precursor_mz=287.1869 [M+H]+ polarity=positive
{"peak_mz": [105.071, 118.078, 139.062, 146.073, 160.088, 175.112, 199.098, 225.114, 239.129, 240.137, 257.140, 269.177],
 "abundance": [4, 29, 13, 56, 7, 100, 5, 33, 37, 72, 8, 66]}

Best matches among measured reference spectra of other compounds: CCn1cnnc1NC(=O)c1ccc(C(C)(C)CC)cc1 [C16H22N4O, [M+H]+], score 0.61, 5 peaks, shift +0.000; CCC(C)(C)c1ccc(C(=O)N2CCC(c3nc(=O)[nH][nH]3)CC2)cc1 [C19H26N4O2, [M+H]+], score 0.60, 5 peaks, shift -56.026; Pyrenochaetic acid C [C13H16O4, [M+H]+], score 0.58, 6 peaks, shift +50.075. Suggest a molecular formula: C16H22N4O. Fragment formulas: 269.177 C16H21N4+; 239.129 C14H15N4+; 225.114 C13H13N4+; 175.112 C12H15O+; 118.078 C9H10+. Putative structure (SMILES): c1cc(C(=O)Nc2nc(C)n(C)n2)ccc1C(C)(C)CC. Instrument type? Bruker timsTOF Pro 2. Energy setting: 40 eV. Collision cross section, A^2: 179.3.
